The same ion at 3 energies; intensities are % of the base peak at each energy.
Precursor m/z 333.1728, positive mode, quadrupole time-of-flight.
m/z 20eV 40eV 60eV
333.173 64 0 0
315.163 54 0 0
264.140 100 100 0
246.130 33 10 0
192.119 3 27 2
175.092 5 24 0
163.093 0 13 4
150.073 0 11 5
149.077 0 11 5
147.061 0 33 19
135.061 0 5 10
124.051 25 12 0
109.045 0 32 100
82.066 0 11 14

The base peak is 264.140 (C15H19FNO2+) when the collision energy is low and 109.045 (C7H6F+) when it is high.
{"adduct": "[M+H]+", "fragments": "315.163 C17H20FN4O+; 264.140 C15H19FNO2+; 246.130 C15H17FNO+; 192.119 C12H15FN+; 175.092 C12H12F+; 163.093 C11H12F+; 150.073 C9H9FN+; 149.077 C10H10F+", "formula": "C17H21FN4O2", "smiles": "O=C(CCn1cncn1)N1CCC(O)(Cc2cccc(F)c2)CC1"}
